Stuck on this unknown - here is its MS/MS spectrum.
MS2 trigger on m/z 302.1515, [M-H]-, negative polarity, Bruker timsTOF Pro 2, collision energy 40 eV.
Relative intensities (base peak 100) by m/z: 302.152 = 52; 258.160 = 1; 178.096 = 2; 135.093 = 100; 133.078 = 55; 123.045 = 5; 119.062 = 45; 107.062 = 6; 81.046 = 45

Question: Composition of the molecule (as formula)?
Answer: C16H21N3O3
Question: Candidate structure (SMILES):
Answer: CC1CCCc2cc(C(=O)NC3CC(C(=O)O)C4CC34)nn21
